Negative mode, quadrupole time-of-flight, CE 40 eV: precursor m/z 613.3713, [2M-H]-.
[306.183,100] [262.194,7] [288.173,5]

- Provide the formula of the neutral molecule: C16H25N3O3
- What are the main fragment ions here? 306.183 C16H24N3O3-, 288.173 C16H22N3O2-, 262.194 C15H24N3O-
- Anyone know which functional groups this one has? carboxylic acid; amide; imidazole
- So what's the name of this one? (3S)-5-methyl-3-({[(1RS,2RS)-2-(1-methyl-1H-imidazol-5-yl)cyclopropyl]formamido}methyl)hexanoic acid
- Connectivity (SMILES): CC(C)CC(CNC(=O)C1CC1c1cncn1C)CC(=O)O
